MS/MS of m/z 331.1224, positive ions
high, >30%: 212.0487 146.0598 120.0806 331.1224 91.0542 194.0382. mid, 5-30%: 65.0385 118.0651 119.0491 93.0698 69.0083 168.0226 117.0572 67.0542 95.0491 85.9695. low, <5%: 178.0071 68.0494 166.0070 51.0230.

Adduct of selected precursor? [M+H]+. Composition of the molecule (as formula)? C16H18N4O2S. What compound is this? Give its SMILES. O=C(Nc1nnc(C2CCOCC2)s1)N1Cc2ccccc2C1. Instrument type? Orbitrap ID-X, MSn scans merged into one pseudo-MS2. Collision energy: merged NCE 20/30/40/60.
